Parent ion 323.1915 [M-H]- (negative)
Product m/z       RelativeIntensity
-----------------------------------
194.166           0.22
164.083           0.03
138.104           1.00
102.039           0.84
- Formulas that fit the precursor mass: C16H28N4OS (+1.2 ppm), C15H33ClN2OS (-4.4 ppm), C18H26F2N2O (-7.8 ppm), C20H30ClF (-10.0 ppm); 21 CHNOPSFCl formulas within 10 ppm
- Which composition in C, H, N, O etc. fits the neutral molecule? C16H28N4OS
- Functional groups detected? urea, thioether, pyrazole
- Enter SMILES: CC(C)(C)c1cc(NC(=O)N2CCSCC2)n(C(C)(C)C)n1
- Which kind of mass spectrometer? Bruker timsTOF Pro 2
- Energy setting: 40 eV
- CCS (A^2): 187.1
